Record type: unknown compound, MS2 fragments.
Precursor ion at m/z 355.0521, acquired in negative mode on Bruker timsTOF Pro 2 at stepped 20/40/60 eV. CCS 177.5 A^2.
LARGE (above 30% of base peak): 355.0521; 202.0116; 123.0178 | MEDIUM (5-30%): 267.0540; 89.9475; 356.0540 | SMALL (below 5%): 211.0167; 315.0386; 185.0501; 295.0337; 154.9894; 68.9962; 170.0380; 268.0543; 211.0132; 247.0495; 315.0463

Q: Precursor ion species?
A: [M-H]-
Q: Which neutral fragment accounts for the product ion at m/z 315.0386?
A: F2H2
Q: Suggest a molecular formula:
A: C11H15F3N4O2S2
Q: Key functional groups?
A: amide; thioether; morpholine; trifluoromethyl
Q: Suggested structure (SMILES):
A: C1CN(c2nnc(SC(C)C(=O)NCC(F)(F)F)s2)CCO1
